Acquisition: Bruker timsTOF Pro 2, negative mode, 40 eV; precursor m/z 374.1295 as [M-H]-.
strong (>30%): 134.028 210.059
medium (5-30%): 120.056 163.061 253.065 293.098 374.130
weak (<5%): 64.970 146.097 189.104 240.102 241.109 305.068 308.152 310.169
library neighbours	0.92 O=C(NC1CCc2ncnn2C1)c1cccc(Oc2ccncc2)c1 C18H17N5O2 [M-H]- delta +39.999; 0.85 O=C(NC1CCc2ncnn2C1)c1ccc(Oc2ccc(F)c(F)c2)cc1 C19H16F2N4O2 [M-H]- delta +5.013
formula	C17H21N5O3S
smiles	O=C(NC1CCc2ncnn2C1)c1cccc(S(=O)(=O)NCC2CC2)c1
